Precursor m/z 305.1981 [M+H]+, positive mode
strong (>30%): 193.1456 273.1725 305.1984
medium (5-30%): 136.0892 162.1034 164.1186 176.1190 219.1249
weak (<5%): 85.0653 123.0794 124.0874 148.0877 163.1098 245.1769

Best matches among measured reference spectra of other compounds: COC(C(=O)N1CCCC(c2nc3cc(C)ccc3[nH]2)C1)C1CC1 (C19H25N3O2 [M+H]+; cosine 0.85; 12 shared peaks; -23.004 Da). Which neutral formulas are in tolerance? C13H25FN4O3 (-0.8 ppm), C16H24N4O2 (+3.0 ppm), C11H25ClN8 (+5.8 ppm), C9H21FN10O (+8.0 ppm); 13 CHNOPSFCl formulas within 10 ppm. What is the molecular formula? C16H24N4O2. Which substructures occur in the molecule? amide, methoxy, piperidine. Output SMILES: COC(C(=O)N1CCCC(c2nnc3n2CCC3)C1)C1CC1. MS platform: Bruker timsTOF Pro 2. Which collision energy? 20/40/60 eV combined. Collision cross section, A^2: 170.0.
